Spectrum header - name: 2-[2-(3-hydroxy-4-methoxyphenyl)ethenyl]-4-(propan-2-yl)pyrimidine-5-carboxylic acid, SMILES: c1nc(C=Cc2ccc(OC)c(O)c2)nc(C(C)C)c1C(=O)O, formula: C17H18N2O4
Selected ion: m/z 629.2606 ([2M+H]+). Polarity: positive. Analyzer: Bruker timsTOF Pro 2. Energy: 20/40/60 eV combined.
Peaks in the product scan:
	[315.135, 100] "C17H19N2O4+"
	[94.065, 3]
	[299.102, 3] "C16H15N2O4+"
